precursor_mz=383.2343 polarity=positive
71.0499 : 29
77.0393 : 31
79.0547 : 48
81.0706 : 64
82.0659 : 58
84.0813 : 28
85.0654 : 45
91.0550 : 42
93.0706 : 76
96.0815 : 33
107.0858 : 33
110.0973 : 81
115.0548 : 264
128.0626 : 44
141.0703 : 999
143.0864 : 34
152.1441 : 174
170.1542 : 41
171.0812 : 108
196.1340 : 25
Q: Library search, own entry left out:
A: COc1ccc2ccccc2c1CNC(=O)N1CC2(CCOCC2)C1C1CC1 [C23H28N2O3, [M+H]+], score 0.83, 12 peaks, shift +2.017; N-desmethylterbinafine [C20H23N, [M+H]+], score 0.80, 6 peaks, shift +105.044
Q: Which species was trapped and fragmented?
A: [M+H]+
Q: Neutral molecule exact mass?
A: 382.2256
Q: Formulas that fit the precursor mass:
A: C17H32F2N2O5 (-2.4 ppm), C23H30N2O3 (+3.6 ppm), C13H34N8OS2 (-7.0 ppm), C17H35FN2O4S (-8.2 ppm), C17H35ClN2O5 (+9.3 ppm); 47 CHNOPSFCl formulas within 10 ppm
Q: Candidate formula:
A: C23H30N2O3
Q: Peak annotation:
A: 152.1441 C10H18N+; 141.0703 C11H9+; 115.0548 C9H7+
Q: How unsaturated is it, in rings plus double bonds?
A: 10
Q: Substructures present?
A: methoxy, urea, benzene ring, piperidine
Q: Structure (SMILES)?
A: COc1ccc2ccccc2c1CNC(=O)N1CCC(C2CCCCO2)CC1
Q: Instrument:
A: Bruker timsTOF Pro 2
Q: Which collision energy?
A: 60 eV
Q: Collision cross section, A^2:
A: 197.6
